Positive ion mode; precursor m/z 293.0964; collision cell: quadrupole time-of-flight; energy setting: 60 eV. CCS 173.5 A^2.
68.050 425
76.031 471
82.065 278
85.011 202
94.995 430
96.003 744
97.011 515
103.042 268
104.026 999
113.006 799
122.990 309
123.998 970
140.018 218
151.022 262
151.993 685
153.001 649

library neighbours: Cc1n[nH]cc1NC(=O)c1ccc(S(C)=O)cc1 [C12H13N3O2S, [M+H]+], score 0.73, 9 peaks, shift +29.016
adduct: [M+H]+
formula: C14H16N2O3S
fragments: 153.001 C7H5O2S+; 151.993 C7H4O2S+; 123.998 C6H4OS+; 104.026 C7H4O+; 97.011 C5H5S+; 96.003 C5H4S+; 94.995 C5H3S+; 76.031 C6H4+
name: N-[(3,5-dimethyl-1,2-oxazol-4-yl)methyl]-4-methanesulfinylbenzamide
smiles: Cc1noc(C)c1CNC(=O)c1ccc(S(C)=O)cc1
